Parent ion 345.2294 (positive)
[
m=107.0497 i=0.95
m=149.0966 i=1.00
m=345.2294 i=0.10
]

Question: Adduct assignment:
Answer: [M+H]+
Question: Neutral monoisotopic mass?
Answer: 344.2212
Question: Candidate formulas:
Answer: C16H29FN4O3 (-0.7 ppm), C19H28N4O2 (+2.6 ppm), C9H26F2N10O2 (+3.8 ppm), C14H28F4N4O (+6.4 ppm); 22 CHNOPSFCl formulas within 10 ppm
Question: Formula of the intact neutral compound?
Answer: C19H28N4O2
Question: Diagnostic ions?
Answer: 107.0497 = hydroxybenzyl
Question: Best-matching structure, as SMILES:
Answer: Cc1nnc(C2CC(O)C(CNCc3ccc(OC(C)C)cc3)C2)[nH]1
Question: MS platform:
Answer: Bruker timsTOF Pro 2
Question: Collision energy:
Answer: 20 eV
Question: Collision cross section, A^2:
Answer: 199.4
